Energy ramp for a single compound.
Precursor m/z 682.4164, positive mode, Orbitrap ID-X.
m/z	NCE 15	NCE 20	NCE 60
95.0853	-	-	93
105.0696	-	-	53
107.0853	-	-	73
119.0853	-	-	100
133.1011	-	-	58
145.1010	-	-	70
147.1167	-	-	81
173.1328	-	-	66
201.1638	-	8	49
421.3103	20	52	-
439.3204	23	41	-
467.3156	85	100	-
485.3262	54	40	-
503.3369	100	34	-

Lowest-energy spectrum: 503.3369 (C30H47O6+) on top. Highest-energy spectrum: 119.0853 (C9H11+) on top.
{"adduct": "[M+NH4]+", "fragments": "503.3369 C30H47O6+, 485.3262 C30H45O5+, 467.3156 C30H43O4+, 439.3204 C29H43O3+, 421.3103 C29H41O2+, 201.1638 C15H21+, 173.1328 C13H17+, 147.1167 C11H15+", "formula": "C36H56O11", "np_class": "Terpenoids; Triterpenoids", "name": "Ilexsaponin A1", "smiles": "CC1CCC2(C(=O)OC3OC(CO)C(O)C(O)C3O)CCC3(C)C(=CCC4C5(C)CCC(O)C(C)(C(=O)O)C5CCC43C)C2C1(C)O", "main_family": "Aquifoliaceae"}
